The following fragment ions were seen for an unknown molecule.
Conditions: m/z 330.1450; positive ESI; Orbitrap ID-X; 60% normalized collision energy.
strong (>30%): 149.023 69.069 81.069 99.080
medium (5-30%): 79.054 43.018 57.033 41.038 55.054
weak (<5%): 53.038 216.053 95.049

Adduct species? [M+H]+. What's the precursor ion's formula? C17H20N3O4+. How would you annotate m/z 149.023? C8H5O3+. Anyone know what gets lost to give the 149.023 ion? C9H15N3O. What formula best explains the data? C17H19N3O4. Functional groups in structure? amide, benzene ring, pyrazole. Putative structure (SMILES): O=C(Nc1cnn(CC2CCOCC2)c1)c1ccc2c(c1)OCO2.
